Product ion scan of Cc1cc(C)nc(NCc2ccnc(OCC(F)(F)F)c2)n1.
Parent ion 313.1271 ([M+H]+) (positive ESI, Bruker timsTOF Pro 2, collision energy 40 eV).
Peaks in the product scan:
92.050 = 65% [C6H6N+], 95.061 = 8%, 96.069 = 17% [C5H8N2+], 98.041 = 35%, 102.034 = 9% [C7H4N+], 115.036 = 16%, 121.053 = 99%, 122.041 = 30%, 123.080 = 50%, 127.036 = 24%, 136.087 = 13% [C7H10N3+], 142.047 = 81% [C7H6F2N+], 148.038 = 12% [C6H5F3N+], 150.035 = 19% [C8H5FNO+], 162.053 = 72% [C7H7F3N+], 170.042 = 18% [C8H6F2NO+], 172.038 = 8% [C8H5F3N+], 190.048 = 100% [C8H7F3NO+], 230.079 = 16%, 313.128 = 52% [C14H16F3N4O+]
CCS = 167.4
